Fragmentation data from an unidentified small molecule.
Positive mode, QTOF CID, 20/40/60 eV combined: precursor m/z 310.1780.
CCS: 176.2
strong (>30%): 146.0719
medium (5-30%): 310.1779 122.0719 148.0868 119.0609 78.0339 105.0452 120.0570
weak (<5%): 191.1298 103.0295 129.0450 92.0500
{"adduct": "[M+H]+", "formula": "C16H19N7", "smiles": "N#Cc1cccnc1NCCN1CCN(c2ncccn2)CC1"}
